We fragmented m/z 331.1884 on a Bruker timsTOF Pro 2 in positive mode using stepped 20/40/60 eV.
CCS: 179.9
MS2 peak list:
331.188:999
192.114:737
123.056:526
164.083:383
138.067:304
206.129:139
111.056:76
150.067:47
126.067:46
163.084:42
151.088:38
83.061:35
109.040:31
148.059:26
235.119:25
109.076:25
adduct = [M+H]+
formula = C16H22N6O2
smiles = Cc1cc(C(=O)NC2CCCN(c3nccn(C)c3=O)C2)n(C)n1
name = 1,3-dimethyl-N-[1-(4-methyl-3-oxo-3,4-dihydropyrazin-2-yl)piperidin-3-yl]-1H-pyrazole-5-carboxamide
